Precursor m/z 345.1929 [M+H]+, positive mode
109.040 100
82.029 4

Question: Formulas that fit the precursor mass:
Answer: C11H30ClN6O2P (0.0 ppm), C13H27F3N4OS (-0.4 ppm), C18H24N4O3 (+2.3 ppm), C13H30F2N4S2 (-6.9 ppm); 41 CHNOPSFCl formulas within 10 ppm
Question: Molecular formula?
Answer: C18H24N4O3
Question: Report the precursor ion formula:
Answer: C18H25N4O3+
Question: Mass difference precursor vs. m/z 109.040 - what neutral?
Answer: C13H20N2O2
Question: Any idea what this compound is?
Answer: methyl 2-{[5-methyl-1-(pentan-3-yl)-1H-pyrazol-4-yl]formamido}-2-(pyridin-2-yl)acetate
Question: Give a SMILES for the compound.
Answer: CCC(CC)n1ncc(C(=O)NC(C(=O)OC)c2ccccn2)c1C
Question: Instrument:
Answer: Bruker timsTOF Pro 2
Question: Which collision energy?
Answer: 60 eV
Question: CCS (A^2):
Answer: 187.3
